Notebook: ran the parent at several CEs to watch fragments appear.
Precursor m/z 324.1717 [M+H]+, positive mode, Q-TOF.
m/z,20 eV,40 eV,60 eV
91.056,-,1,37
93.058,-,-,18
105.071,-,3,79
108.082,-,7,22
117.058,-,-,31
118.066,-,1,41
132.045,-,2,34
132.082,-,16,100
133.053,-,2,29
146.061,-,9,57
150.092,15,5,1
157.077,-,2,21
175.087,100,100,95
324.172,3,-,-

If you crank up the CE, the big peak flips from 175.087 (C10H11N2O+) to 132.082 (C9H10N+).
1. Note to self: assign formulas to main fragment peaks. 175.087 C10H11N2O+; 157.077 C10H9N2+; 150.092 C9H12NO+; 146.061 C9H8NO+; 133.053 C8H7NO+; 132.082 C9H10N+; 132.045 C8H6NO+; 118.066 C8H8N+
2. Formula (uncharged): C19H21N3O2
3. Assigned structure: Cc1ccccc1NC(=O)CC(C)Nc1ccc2c(c1)C(=O)NC2
